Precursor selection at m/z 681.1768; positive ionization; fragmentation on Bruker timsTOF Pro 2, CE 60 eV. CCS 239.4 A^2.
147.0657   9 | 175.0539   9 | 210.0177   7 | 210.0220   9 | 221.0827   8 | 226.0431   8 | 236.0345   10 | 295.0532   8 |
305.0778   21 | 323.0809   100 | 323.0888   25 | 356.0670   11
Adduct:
[2M+H]+
Mass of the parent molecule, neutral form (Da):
340.0841
Molecular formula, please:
C13H16N4O5S
Suggested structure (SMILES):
CCOc1ccc(S(=O)(=O)NCc2cnnn2C)cc1C(=O)O
Proper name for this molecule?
2-ethoxy-5-{[(1-methyl-1H-1,2,3-triazol-5-yl)methyl]sulfamoyl}benzoic acid
